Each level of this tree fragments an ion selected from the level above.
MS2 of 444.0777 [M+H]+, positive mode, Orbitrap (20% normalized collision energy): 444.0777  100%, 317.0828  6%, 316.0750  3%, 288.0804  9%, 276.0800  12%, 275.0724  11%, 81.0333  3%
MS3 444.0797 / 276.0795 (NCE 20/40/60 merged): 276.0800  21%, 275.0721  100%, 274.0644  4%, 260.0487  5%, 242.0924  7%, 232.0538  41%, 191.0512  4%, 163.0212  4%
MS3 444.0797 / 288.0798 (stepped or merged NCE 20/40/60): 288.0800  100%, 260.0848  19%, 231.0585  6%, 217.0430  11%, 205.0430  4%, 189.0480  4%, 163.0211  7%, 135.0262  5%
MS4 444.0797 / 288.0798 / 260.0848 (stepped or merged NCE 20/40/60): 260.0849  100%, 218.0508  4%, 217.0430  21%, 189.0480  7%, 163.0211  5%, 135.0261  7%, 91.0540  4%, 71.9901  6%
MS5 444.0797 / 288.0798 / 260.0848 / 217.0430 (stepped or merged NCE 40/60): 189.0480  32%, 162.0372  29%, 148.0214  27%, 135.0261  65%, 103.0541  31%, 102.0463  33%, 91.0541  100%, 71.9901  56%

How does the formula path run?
C21H19ClN3O4S+, minus C8H5ClO2 gives C13H14N3O2S+
C21H19ClN3O4S+, minus C7H5ClO2 gives C14H14N3O2S+, minus CO gives C13H14N3OS+, minus C2H5N gives C11H9N2OS+
Question: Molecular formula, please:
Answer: C21H18ClN3O4S
Question: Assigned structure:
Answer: O(CC(=O)Nc1nc(-c2ccc3c(c2)NC(=O)C(C)O3)c(C)s1)c1ccc(Cl)cc1
